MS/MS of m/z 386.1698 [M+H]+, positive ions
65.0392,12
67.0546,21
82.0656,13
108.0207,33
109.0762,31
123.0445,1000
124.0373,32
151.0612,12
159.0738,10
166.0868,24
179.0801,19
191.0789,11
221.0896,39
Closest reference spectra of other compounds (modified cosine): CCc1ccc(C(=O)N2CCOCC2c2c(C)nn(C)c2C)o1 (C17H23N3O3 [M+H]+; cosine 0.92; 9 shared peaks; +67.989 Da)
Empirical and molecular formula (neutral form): C18H22F3N3O3
What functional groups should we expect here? amide, morpholine, furan, pyrazole, trifluoromethyl
Structure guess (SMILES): CCc1ccc(C(=O)N2CCOCC2c2c(C)nn(CC(F)(F)F)c2C)o1
Which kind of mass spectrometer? Bruker timsTOF Pro 2
Collision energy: 60 eV
Collision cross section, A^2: 188.3
